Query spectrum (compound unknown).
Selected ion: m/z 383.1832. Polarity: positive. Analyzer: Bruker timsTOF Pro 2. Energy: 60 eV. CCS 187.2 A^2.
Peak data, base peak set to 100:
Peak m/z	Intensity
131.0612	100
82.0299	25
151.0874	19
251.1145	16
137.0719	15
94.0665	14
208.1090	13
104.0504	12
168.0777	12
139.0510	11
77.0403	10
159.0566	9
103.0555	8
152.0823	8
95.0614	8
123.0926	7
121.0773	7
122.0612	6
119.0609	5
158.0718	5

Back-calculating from [M+H]+, 383.1832 - 1.0073 yields a neutral mass of 382.1759 Da.
We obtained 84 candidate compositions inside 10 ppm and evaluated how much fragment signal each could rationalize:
C16H23FN6O4 -1.5 ppm, 100%
C19H22N6O3 +1.5 ppm, 100%
C17H27N4O4P -2.8 ppm, 100%
C18H27ClN4O3 -3.3 ppm, 100%
Result: C19H22N6O3 (+1.5 ppm, RDBE 12). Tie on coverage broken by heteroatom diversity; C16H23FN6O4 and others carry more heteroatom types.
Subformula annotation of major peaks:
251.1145 C11H15N4O3+, loss of C8H8N2
208.1090 C10H14N3O2+, loss of C9H9N3O
131.0612 C8H7N2+, loss of C11H16N4O3
94.0665 C6H8N+, loss of C13H15N5O3
82.0299 C4H4NO+, loss of C15H19N5O2
Substructure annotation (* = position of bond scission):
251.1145 *C(=O)NC1CCN(c2cc(=O)n(C)c(=O)n2C)C1
208.1090 *C1CCN(c2cc(=O)n(C)c(=O)n2C)C1
131.0612 *Cn1cc2ccccc2n1
In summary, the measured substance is Cn1c(N2CCC(NC(=O)Cn3cc4ccccc4n3)C2)cc(=O)n(C)c1=O, of composition C19H22N6O3.
